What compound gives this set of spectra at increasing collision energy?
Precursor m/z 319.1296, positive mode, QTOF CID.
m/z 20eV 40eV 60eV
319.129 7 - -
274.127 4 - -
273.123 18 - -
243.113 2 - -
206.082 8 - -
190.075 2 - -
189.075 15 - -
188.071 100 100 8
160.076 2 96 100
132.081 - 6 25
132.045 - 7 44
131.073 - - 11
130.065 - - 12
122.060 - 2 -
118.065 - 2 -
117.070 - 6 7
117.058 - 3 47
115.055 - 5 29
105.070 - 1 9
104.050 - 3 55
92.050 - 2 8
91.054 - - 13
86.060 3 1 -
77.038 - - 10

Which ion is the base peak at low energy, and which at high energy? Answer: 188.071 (C11H10NO2+) and 160.076 (C10H10NO+), respectively.
Adduct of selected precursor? [M+H]+. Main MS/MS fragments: 273.123 C15H17N2O3+, 188.071 C11H10NO2+, 160.076 C10H10NO+, 132.081 C9H10N+, 132.045 C8H6NO+, 131.073 C9H9N+, 130.065 C9H8N+, 117.058 C8H7N+. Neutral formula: C16H18N2O5. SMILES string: O=C(NC1CCOC1C(=O)O)c1cccc(N2CCCC2=O)c1.
